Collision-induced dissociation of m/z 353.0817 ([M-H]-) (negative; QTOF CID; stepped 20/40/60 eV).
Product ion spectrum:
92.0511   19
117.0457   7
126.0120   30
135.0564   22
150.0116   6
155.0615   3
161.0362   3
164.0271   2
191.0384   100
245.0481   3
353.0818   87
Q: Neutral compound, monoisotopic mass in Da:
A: 354.0884
Q: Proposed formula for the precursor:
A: C18H14ClN4O2-
Q: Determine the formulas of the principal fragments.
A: 191.0384 C10H8ClN2-; 161.0362 C8H5N2O2-; 135.0564 C7H7N2O-; 117.0457 C7H5N2-; 92.0511 C6H6N-
Q: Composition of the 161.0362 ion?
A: C8H5N2O2-
Q: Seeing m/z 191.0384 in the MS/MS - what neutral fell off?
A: C8H6N2O2
Q: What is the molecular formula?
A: C18H15ClN4O2
Q: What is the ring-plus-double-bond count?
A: 13
Q: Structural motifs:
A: amide; benzene ring; pyrazole; aryl chloride
Q: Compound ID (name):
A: N-(4-carbamoylphenyl)-1-(3-chlorophenyl)-5-methyl-1H-pyrazole-4-carboxamide
Q: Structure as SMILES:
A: c1ccc(Cl)cc1-n1ncc(C(=O)Nc2ccc(C(N)=O)cc2)c1C
